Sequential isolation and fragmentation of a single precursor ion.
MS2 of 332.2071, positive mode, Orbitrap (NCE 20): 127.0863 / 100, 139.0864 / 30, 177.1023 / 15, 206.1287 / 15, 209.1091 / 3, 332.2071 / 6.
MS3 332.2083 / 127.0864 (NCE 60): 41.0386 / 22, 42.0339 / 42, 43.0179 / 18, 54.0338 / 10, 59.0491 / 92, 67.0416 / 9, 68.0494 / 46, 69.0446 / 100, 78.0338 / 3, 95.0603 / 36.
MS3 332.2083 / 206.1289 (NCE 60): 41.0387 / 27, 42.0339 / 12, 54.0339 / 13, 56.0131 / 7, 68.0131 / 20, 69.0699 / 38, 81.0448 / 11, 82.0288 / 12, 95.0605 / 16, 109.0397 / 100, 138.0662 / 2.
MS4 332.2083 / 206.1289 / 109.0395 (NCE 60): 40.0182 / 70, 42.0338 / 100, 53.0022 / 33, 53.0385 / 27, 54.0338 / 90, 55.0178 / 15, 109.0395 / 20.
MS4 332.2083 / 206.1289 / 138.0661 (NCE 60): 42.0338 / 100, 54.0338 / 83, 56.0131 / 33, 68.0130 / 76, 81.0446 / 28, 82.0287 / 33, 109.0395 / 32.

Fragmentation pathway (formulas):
C17H26N5O2+, minus C11H15N3O gives C6H11N2O+
C17H26N5O2+, minus C6H10N2O gives C11H16N3O+, minus C6H11N gives C5H5N2O+
C17H26N5O2+, minus C6H10N2O gives C11H16N3O+, minus C5H8 gives C6H8N3O+
Question: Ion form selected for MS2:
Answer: [M+H]+
Question: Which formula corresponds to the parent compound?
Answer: C17H25N5O2
Question: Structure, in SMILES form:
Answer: COCCn1cc(CNC(=O)c2cnn(C3CCCC3)c2C)cn1
